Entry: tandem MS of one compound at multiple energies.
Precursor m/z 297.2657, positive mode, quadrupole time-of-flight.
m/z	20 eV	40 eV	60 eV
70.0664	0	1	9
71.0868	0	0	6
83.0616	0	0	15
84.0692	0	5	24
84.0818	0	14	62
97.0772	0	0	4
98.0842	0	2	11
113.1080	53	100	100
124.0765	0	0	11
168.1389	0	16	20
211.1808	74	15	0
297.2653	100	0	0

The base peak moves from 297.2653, C16H33N4O+, at the lowest energy to 113.1080, C6H13N2+, at the highest.
Ion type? [M+H]+. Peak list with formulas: 211.1808 C12H23N2O+; 168.1389 C10H18NO+; 124.0765 C7H10NO+; 113.1080 C6H13N2+; 98.0842 C5H10N2+; 84.0818 C5H10N+; 84.0692 C4H8N2+; 83.0616 C4H7N2+. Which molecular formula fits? C16H32N4O. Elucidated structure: CCC(CC)C(=O)N1CCN(CCN2CCNCC2)CC1. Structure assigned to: 2-ethyl-1-{4-[2-(piperazin-1-yl)ethyl]piperazin-1-yl}butan-1-one.
